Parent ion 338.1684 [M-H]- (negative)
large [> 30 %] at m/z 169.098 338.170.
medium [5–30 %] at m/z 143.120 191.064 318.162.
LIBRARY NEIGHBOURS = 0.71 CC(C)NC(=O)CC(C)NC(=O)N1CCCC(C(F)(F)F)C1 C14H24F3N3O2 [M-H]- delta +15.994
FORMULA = C17H23F2N3O2
RDBE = 7
SMILES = CC(C)(C)C(=O)NCCNC(=O)N1CCc2c(F)ccc(F)c2C1
INSTRUMENT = Bruker timsTOF Pro 2
COLLISION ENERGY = 20 eV
CCS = 181.2
